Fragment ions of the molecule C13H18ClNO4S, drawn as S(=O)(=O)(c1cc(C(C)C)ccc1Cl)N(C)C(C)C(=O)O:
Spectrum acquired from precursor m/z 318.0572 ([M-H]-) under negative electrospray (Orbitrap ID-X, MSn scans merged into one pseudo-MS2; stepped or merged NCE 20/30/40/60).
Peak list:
{"mz_array": [63.9623,64.9702,91.9812,93.9968,98.9313,153.0478,182.0741,217.0096,246.0360,318.0569], "intensity_array": [0.20,0.43,0.03,0.07,0.11,0.03,0.12,0.38,1.00,0.20], "assignment": ["O2S-","HO2S-","CH2NO2S-","CH4NO2S-","","C9H10Cl-","","C9H10ClO2S-","C10H13ClNO2S-","C13H17ClNO4S-"]}
